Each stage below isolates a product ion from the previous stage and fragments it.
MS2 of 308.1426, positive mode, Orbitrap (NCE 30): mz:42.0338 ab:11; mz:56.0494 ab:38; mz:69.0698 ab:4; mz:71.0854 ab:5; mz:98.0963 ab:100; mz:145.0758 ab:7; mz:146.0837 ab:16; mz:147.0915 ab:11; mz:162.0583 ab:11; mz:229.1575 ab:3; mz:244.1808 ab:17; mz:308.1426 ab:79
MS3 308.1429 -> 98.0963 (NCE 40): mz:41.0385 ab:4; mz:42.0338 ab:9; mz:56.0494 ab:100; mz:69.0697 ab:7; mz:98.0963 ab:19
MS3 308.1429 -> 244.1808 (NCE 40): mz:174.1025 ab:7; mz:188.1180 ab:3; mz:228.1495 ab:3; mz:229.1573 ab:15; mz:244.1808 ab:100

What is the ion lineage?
C15H22N3O2S+ -(C9H10N2O2S)-> C6H12N+
- What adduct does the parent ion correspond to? [M+H]+
- Deduce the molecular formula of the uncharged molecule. C15H21N3O2S
- SMILES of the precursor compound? n1(S(=O)(=O)N2CCC(C)CC2)cnc2cc(C)c(C)cc21
